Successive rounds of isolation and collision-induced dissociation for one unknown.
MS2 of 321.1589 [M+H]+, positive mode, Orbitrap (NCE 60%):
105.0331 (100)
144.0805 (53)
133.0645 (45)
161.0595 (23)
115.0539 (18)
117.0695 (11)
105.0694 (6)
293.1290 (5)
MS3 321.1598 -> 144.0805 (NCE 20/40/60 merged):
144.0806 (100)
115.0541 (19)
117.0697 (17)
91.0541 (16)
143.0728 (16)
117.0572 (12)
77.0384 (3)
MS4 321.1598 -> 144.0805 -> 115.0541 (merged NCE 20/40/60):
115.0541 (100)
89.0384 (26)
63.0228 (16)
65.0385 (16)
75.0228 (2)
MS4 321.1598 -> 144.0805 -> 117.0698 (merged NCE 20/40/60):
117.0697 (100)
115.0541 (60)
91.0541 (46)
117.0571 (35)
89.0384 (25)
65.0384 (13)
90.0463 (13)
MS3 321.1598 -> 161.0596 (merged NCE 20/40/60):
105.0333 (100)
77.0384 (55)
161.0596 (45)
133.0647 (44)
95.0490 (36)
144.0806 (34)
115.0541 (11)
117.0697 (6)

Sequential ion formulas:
C20H21N2O2+ -(C10H11NO2)-> C10H10N+ -(CH3N)-> C9H7+
C20H21N2O2+ -(C10H11NO2)-> C10H10N+ -(CHN)-> C9H9+
C20H21N2O2+ -(C10H12N2)-> C10H9O2+
Molecular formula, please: C20H20N2O2
Structural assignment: O=C(CCC(=O)c1ccccc1)NCCc1c[nH]c2ccccc12
